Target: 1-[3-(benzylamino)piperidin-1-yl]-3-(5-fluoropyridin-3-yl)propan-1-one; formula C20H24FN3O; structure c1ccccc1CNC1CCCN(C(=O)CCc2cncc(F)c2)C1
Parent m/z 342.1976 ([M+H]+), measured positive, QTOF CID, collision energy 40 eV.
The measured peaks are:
low (up to 5%)	124.0559 [C7H7FN+] 152.0508 [C8H7FNO+] 171.0247 172.0288
mid (5 to 30%)	235.1246 [C13H16FN2O+]
high (over 30%)	84.0809 [C5H10N+] 91.0544 [C7H7+]
